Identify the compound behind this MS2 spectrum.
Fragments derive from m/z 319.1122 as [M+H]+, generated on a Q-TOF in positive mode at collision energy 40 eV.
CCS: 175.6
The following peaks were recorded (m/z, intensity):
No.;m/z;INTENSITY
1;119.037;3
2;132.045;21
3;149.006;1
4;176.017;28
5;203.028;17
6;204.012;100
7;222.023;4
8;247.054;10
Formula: C16H18N2O3S
Smiles: c1cc(O)ccc1-c1nc(C(=O)N2CCOCCC2C)cs1
